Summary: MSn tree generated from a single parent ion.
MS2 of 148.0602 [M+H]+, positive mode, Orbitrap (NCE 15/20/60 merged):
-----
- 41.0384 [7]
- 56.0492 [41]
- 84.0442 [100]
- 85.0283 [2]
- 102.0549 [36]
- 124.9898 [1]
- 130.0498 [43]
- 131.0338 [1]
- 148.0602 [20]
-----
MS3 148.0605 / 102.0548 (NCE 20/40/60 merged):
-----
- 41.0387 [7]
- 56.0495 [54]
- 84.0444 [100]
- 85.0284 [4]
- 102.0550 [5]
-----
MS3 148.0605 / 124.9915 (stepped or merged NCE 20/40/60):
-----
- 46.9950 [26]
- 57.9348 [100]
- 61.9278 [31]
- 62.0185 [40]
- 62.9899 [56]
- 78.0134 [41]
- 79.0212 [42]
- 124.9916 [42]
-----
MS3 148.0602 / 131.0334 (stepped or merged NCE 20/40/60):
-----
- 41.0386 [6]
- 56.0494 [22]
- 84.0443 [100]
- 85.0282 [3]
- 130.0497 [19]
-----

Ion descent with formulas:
C5H10NO4+, minus CH2O2 gives C4H8NO2+
C5H10NO4+, minus H3N gives C5H7O4+
Q: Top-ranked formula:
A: C5H9NO4
Q: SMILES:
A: NC(CCC(=O)O)C(=O)O
Q: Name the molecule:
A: L-glutamic acid
Q: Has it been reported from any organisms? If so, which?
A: Caenorhabditis elegans, Pisum sativum, Escherichia coli and others
